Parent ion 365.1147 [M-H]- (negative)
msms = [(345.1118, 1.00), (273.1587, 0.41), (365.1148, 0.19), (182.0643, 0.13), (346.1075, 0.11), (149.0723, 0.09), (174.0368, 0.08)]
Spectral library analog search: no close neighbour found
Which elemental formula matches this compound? C15H21F3N2O3S
Annotate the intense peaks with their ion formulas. 345.1118 C15H19F2N2O3S-
Which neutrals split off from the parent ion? FH (hydrogen fluoride) to 345.1118
Propose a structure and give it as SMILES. CC1CC(CCNc2ccc(S(N)(=O)=O)cc2C(F)(F)F)CCO1
Substance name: 4-{[2-(2-methyloxan-4-yl)ethyl]amino}-3-(trifluoromethyl)benzene-1-sulfonamide
MS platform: Bruker timsTOF Pro 2
Which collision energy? 40 eV
Collision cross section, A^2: 190.5
